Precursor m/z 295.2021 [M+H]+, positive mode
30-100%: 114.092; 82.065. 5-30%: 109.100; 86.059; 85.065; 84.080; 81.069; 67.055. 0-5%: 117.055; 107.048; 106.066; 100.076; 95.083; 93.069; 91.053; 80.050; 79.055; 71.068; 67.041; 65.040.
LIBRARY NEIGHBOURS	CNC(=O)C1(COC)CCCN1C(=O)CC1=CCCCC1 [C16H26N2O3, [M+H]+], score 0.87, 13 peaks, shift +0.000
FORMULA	C16H26N2O3
SMILES	COCC1(C(N)=O)CCCN1C(=O)C=C1CCC(C)CC1
INSTRUMENT	Bruker timsTOF Pro 2
COLLISION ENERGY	60 eV
CCS	169.7
